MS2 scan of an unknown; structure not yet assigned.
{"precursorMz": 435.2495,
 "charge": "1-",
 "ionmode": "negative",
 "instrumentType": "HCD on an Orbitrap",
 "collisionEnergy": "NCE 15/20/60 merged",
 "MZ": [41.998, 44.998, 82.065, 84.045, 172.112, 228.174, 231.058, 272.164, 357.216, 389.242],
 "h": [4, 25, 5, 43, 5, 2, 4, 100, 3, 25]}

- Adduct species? [M+HCOO]-
- What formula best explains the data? C22H34N2O4
- Structural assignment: COC(=O)CCCNC(=O)C(CC(C)C)NC(=O)c1ccc(C(C)(C)C)cc1
